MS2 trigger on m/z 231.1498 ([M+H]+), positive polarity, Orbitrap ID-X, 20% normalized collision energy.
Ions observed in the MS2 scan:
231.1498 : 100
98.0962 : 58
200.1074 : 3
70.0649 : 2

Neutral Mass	230.1419
Precursor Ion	C14H19N2O+
Fragments	98.0962 C6H12N+
Formula	C14H18N2O
Rdbe	7
Class	Indoles and derivatives / Hydroxyindoles
Groups	phenol; tertiary amine; benzene ring; indole; piperidine
Smiles	CN1CCC(c2c[nH]c3ccc(O)cc23)CC1
